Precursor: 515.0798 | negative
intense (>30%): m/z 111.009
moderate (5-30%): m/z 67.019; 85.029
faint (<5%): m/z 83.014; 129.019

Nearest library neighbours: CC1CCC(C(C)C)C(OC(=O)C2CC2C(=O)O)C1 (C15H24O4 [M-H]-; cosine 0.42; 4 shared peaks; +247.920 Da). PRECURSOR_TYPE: [M-H]-. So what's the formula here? C20H23BCl2N2O9. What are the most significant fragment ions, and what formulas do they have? 111.009 C5H3O3-; 85.029 C4H5O2-; 83.014 C4H3O2-; 67.019 C4H3O-. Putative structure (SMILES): CC(C)CC(NC(=O)CNC(=O)c1cc(Cl)ccc1Cl)B1OC(=O)C(CC(=O)O)(CC(=O)O)O1. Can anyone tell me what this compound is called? Ixazomib. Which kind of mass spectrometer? Orbitrap ID-X. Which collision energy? 60% (normalized).
